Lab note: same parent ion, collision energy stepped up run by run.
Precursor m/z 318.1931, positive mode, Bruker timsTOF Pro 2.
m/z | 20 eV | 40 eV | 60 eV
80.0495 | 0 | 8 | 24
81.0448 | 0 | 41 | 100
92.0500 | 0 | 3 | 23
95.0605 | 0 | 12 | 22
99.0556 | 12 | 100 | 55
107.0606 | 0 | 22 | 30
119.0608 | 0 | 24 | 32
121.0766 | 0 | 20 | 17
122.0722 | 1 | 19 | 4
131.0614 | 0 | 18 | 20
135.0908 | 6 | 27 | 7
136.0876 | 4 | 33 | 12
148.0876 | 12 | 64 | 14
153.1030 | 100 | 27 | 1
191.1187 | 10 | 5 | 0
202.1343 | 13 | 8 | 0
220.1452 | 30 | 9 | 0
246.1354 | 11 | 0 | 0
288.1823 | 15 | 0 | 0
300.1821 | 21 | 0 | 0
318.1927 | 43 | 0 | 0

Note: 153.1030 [C8H13N2O+] is the top peak at low CE, replaced by 81.0448 [C4H5N2+] once the energy is high.
{"adduct": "[M+H]+", "fragments": "300.1821 C16H22N5O+, 288.1823 C15H22N5O+, 246.1354 C12H16N5O+, 220.1452 C12H18N3O+, 202.1343 C12H16N3+, 153.1030 C8H13N2O+, 148.0876 C8H10N3+, 136.0876 C7H10N3+", "formula": "C16H23N5O2", "smiles": "CCc1nnc(CNC2CCOC2c2ccnn2CC2CC2)o1"}
